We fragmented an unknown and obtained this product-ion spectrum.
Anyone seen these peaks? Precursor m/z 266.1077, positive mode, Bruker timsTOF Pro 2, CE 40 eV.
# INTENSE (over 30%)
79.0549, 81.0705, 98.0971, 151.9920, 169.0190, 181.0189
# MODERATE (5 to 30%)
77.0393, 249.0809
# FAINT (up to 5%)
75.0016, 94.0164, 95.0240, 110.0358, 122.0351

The [M+H]+ assignment implies a neutral mass of 266.1077 - 1.0073 = 265.1004 Da.
17 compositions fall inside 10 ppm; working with C11H15N5OS (+2.6 ppm; RDBE 7).
Assigned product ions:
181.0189 C6H5N4OS+, loss of C5H11N
169.0190 C5H5N4OS+, loss of C6H11N
98.0971 C6H12N+, loss of C5H4N4OS
81.0705 C6H9+, loss of C5H7N5OS
79.0549 C6H7+, loss of C5H9N5OS
Fragmentation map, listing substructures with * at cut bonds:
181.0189 *CNc1nnc(-c2ccon2)s1
169.0190 *Nc1nnc(-c2ccon2)s1
98.0971 *CC1CCC(N)C1
81.0705 *CC1CCC(*)C1
Assigned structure NC1CCC(CNc2nnc(-c3ccon3)s2)C1; molecular formula C11H15N5OS.
